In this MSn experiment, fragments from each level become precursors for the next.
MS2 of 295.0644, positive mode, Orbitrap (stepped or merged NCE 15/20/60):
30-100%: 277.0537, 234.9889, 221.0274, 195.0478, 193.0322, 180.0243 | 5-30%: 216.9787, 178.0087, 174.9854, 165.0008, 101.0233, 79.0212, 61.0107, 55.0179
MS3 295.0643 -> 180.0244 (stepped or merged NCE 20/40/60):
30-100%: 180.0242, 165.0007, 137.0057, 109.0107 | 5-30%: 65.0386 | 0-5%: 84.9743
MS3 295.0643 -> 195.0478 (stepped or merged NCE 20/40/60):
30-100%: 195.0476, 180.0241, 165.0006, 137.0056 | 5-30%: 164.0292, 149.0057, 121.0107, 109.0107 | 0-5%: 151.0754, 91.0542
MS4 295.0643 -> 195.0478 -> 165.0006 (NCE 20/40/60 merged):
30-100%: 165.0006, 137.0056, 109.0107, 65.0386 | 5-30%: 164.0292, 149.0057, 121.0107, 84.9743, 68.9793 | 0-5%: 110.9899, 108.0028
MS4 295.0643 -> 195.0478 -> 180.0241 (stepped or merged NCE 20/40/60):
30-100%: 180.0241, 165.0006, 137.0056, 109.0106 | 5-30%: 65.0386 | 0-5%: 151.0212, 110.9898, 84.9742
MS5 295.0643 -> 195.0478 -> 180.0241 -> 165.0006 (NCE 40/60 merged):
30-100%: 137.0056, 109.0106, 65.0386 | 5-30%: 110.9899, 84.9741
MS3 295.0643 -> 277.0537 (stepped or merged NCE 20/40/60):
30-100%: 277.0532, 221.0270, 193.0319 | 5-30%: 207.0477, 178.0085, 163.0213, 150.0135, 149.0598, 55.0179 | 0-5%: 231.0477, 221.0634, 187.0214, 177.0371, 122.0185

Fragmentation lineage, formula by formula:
C14H15O5S+ -(C5H7O3)-> C9H8O2S+
C14H15O5S+ -(C4H4O3)-> C10H11O2S+ -(C2H6)-> C8H5O2S+
C14H15O5S+ -(C4H4O3)-> C10H11O2S+ -(CH3)-> C9H8O2S+ -(CH3)-> C8H5O2S+
C14H15O5S+ -(H2O)-> C14H13O4S+
ADDUCT: [M+H]+
FORMULA: C14H14O5S
SMILES: COc1cc2cc(C(=O)CCC(=O)O)sc2cc1OC
NAME: MSA-2
